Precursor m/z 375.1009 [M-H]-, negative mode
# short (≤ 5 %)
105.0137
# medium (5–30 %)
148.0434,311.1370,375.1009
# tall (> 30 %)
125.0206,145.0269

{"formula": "C16H19F3N2O3S", "fragments": "148.0434 C5H10NO2S-; 145.0269 C7H4F3-; 125.0206 C7H3F2-; 105.0137 C7H2F-", "groups": "amide, sulfonamide, benzene ring, aryl fluoride", "smiles": "O=C(c1cccc(C(F)F)c1F)N1CC(S(=O)(=O)NC2CCCC2)C1", "instrument": "Bruker timsTOF Pro 2", "collision_energy": "20/40/60 eV combined", "ccs": "202.2"}
